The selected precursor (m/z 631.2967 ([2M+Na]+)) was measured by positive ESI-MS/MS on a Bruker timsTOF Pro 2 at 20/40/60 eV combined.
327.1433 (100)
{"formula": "C15H20N4O3"}
